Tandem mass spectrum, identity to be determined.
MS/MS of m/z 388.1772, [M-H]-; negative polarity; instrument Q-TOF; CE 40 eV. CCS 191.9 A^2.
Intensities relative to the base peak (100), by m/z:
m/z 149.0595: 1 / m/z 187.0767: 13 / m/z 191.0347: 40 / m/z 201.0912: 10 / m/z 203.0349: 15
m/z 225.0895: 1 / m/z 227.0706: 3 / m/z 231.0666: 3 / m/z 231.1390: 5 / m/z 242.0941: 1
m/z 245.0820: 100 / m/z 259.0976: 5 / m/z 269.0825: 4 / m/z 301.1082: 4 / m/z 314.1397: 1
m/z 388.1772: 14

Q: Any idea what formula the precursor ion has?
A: C21H26NO6-
Q: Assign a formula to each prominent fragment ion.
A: 245.0820 C14H13O4-; 191.0347 C10H7O4-; 187.0767 C12H11O2-
Q: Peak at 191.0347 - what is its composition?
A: C10H7O4-
Q: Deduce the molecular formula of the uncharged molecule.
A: C21H27NO6
Q: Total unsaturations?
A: 9
Q: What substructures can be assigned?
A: lactone; amide; phenol; methoxy; benzene ring; morpholine
Q: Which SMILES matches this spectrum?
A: COc1c(C)c2c(c(O)c1CC=C(C)CCC(=O)N1CCOCC1)C(=O)OC2
Q: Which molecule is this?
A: 7-hydroxy-5-methoxy-4-methyl-6-[3-methyl-6-(morpholin-4-yl)-6-oxohex-2-en-1-yl]-1,3-dihydro-2-benzofuran-1-one
